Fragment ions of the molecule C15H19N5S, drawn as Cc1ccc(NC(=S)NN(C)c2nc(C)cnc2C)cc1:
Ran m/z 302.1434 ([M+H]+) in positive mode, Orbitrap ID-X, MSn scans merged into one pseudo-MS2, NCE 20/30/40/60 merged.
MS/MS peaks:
141.0481 100
137.0947 29 C7H11N3+
136.0869 27 C7H10N3+
108.0682 24 C6H8N2+
97.0759 20
107.0603 13 C6H7N2+
162.1027 10
56.0495 10
302.1438 9 C15H20N5S+
80.0494 9
91.0541 9 C7H7+
65.0385 8
42.0339 7
95.0603 7 C5H7N2+
195.0702 6 C8H11N4S+
